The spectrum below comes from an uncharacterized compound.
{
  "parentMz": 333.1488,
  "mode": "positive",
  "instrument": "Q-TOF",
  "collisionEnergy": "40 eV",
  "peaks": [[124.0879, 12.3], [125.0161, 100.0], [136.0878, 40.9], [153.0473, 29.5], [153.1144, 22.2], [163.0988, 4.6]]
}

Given [M+H]+, one obtains M = 333.1488 - 1.0073 = 332.1415 Da.
Accurate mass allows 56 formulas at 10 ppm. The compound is C17H21ClN4O (+3.4 ppm, 9 rings plus double bonds).
Assigned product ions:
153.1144 C7H13N4+, loss of C10H9ClO
153.0473 C9H10Cl+, loss of C8H12N4O
136.0878 C7H10N3+, loss of C10H12ClNO
125.0161 C7H6Cl+, loss of C10H16N4O; chlorobenzyl
124.0879 C6H10N3+, loss of C11H12ClNO
Portions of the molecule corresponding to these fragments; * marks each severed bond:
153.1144 *NCCc1nncn1C1CC1
153.0473 *C(C)(C)c1ccccc1Cl
136.0878 *CCc1nncn1C1CC1
124.0879 *Cc1nncn1C1CC1
In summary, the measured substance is CC(C)(C(=O)NCCc1nncn1C1CC1)c1ccccc1Cl, of composition C17H21ClN4O.
